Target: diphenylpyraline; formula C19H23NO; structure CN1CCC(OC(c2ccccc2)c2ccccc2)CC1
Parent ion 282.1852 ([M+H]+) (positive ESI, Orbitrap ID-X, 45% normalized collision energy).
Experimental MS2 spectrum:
mass:
167.0854,116.1068,114.0912,282.1852,165.0699,152.0620,44.0494,166.0778
RelativeIntensity:
100,29,14,12,11,10,6,4
ion:
C13H11+,C6H14NO+,C6H12NO+,C19H24NO+,C13H9+,-,C2H6N+,C13H10+
